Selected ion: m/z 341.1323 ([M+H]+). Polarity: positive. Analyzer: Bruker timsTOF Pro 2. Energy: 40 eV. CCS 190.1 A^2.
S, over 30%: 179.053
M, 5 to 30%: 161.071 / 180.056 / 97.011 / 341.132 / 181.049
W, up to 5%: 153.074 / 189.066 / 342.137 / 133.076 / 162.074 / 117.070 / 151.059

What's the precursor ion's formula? C19H21N2O2S+
Q: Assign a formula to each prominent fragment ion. 179.053 C10H11OS+, 161.071 C9H9N2O+, 153.074 C9H13S+, 97.011 C5H5S+
What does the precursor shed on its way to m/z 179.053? C9H10N2O
Determine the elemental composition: C19H20N2O2S
double_bond_equivalents: 11
Which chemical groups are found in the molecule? amide, lactam, benzene ring, thiophene
Compound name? N-(2-oxo-1,2,3,4-tetrahydroquinolin-6-yl)-4H,5H,6H,7H,8H-cyclohepta[b]thiophene-2-carboxamide
Suggested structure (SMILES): O=C1CCc2cc(NC(=O)c3cc4c(s3)CCCCC4)ccc2N1
